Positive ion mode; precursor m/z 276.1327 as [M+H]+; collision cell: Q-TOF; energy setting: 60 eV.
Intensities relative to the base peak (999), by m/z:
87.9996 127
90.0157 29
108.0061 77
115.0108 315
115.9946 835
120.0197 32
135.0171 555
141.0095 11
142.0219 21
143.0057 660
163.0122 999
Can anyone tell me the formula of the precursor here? C12H17F3N3O+
What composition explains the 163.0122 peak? C5H2F3N2O+
Molecular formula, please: C12H16F3N3O
What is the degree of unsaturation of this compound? 5
Q: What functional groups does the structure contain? amide; imidazole; trifluoromethyl
Annotated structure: CC1(C)CCC(NC(=O)c2nc[nH]c2C(F)(F)F)C1
